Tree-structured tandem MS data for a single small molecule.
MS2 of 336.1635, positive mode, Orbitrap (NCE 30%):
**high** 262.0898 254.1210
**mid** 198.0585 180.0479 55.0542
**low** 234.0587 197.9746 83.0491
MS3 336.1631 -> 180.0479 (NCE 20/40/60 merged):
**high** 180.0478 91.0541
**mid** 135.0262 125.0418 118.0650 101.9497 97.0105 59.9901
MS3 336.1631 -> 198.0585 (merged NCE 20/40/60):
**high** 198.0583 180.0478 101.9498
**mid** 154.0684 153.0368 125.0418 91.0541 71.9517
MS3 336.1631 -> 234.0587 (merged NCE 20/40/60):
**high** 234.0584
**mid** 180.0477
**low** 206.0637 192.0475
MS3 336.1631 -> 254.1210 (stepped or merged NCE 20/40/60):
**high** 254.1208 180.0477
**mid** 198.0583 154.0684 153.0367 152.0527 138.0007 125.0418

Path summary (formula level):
C18H26NO3S+ -(C9H16O2)-> C9H10NOS+
C18H26NO3S+ -(C9H14O)-> C9H12NO2S+
C18H26NO3S+ -(C6H14O)-> C12H12NO2S+
C18H26NO3S+ -(C5H6O)-> C13H20NO2S+
By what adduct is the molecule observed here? [M+H]+. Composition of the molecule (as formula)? C18H25NO3S. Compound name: butyl 2-[(cyclobutylcarbonyl)amino]-4,5,6,7-tetrahydro-1-benzothiophene-3-carboxylate. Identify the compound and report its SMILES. CCCCOC(=O)c1c(NC(=O)C2CCC2)sc2c1CCCC2.
